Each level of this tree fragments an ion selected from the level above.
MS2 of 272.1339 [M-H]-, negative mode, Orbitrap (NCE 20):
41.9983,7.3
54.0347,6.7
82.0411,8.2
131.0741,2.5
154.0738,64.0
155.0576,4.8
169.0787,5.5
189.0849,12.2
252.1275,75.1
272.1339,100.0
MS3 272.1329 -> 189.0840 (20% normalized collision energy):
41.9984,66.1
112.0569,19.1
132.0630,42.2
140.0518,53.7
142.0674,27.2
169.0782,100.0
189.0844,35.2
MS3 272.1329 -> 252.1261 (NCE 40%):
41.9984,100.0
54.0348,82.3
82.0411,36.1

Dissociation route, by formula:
C11H16F2N5O- -(C3H5N3)-> C8H11F2N2O-
C11H16F2N5O- -(FH)-> C11H15FN5O-
State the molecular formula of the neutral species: C11H17F2N5O. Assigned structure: Cn1nncc1CNC(=O)NC1CCC(F)(F)CC1. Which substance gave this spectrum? 1-(4,4-difluorocyclohexyl)-3-[(1-methyl-1H-1,2,3-triazol-5-yl)methyl]urea.
